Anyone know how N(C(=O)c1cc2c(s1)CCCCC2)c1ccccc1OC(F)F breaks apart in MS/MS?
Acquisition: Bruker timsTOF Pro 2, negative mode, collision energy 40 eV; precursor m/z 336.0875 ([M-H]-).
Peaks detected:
118.031 [45.7]
134.025 [100.0] = C7H4NO2-
151.058 [45.1]
286.090 [10.9] = C16H16NO2S-
